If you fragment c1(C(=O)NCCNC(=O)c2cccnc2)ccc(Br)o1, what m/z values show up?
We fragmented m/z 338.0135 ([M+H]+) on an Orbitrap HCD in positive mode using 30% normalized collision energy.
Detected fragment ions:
(44.0495 4) C2H6N+;(78.0337 5) C5H4N+;(106.0286 100) C6H4NO+;(148.0868 12) C8H10N3+;(149.0708 90) C8H9N2O+;(172.9233 17) C5H2BrO2+;(192.0769 2) C9H10N3O2+;(214.9814 66) C7H8BrN2O+;(215.9655 85) C7H7BrNO2+;(320.0025 3) C13H11BrN3O2+;(338.0128 16) C13H13BrN3O3+
